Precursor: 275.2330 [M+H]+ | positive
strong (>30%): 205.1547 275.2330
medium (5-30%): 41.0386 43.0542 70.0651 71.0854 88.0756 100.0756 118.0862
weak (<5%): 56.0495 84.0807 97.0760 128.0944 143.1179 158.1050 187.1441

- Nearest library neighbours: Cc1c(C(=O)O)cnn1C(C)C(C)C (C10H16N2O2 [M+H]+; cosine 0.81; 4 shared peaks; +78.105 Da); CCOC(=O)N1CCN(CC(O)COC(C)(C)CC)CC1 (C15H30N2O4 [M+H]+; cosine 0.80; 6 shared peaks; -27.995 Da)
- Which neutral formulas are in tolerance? C14H30N2O3 (+0.3 ppm)
- Empirical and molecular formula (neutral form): C14H30N2O3
- rdbe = 1
- Candidate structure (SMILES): C(C(O)COC(C)(C)CC)N1CCN(CCO)CC1
- Which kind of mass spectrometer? Orbitrap ID-X
- Collision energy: merged NCE 20/30/60
